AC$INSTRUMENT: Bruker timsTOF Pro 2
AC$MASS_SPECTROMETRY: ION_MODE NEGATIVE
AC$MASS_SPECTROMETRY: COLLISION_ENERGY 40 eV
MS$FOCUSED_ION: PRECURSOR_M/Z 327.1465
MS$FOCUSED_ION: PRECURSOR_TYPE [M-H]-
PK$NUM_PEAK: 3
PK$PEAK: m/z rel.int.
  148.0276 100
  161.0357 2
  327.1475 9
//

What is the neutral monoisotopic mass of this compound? 328.1535. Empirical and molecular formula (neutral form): C17H20N4O3. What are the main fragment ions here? 148.0276 C7H4N2O2-. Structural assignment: Cn1nccc1C1OCCCC1CNc1ccc2oc(=O)[nH]c2c1.
